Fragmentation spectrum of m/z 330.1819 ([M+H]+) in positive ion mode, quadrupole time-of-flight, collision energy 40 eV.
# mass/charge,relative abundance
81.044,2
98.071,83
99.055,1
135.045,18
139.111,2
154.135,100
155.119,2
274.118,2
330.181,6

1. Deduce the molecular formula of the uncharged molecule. C18H23N3O3
2. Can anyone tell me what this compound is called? 3-(1,3-dioxaindan-5-yl)-N-(3-tert-butyl-1-methyl-1H-pyrazol-5-yl)propanamide
3. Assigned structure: Cn1nc(C(C)(C)C)cc1NC(=O)CCc1ccc2c(c1)OCO2
